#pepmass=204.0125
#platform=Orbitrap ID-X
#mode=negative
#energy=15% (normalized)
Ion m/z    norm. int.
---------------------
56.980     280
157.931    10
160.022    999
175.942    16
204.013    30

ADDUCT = [M-H]-
FORMULA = C10H7NO2S
RDBE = 8
SMILES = c1nc(-c2ccccc2)sc1C(=O)O
